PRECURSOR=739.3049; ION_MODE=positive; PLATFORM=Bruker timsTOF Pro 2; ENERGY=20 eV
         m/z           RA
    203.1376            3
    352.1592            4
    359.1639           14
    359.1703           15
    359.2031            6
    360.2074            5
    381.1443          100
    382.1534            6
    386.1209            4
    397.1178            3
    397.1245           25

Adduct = [2M+Na]+
Neutral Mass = 358.1576
Formula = C17H22N6OS
Precursor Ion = C34H44N12NaO2S2+
Rdbe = 10
